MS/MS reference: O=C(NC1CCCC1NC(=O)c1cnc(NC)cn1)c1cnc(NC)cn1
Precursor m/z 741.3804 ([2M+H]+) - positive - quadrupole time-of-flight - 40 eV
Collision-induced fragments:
above 30% of base peak:
371.195 [C17H23N8O2+]
5-30%:
218.140 [C11H16N5+]
below 5%:
218.137
